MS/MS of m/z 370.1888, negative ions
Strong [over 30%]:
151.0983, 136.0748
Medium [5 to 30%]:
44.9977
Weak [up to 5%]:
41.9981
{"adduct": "[M+HCOO]-", "formula": "C18H23N5O", "precursor_ion": "C19H24N5O3-", "smiles": "Cc1cc(NC(=O)NC2Cc3ccccc3C2C)c(N(C)C)nn1", "instrument": "Orbitrap ID-X", "collision_energy": "NCE 60%"}
